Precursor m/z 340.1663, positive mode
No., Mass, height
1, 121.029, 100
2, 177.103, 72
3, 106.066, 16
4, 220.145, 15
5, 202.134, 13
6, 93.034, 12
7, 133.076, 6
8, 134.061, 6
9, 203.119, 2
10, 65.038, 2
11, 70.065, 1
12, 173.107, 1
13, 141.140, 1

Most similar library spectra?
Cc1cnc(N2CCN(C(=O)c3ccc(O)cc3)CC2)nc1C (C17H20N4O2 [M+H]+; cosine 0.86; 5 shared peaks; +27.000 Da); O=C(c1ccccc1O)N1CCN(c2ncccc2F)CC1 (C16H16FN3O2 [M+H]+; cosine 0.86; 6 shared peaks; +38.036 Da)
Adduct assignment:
[M+H]+
Determine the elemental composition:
C19H21N3O3
Top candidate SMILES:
CCc1ccnc(C(=O)N2CCN(C(=O)c3ccc(O)cc3)CC2)c1
Which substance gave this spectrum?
4-[4-(4-ethylpyridine-2-carbonyl)piperazine-1-carbonyl]phenol
Which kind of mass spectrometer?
Bruker timsTOF Pro 2
Collision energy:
40 eV
Collision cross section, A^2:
181.1
